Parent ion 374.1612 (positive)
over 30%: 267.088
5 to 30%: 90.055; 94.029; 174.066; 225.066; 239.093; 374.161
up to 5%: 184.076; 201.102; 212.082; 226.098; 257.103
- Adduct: [M+H]+
- Monoisotopic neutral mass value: 373.1539
- Top-ranked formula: C21H19N5O2
- Identify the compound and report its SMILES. Cc1ccc2oc(Nc3ncc(C(=O)Nc4ccccc4C)c(C)n3)nc2c1
- MS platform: Orbitrap ID-X
- CE: 45% (normalized)
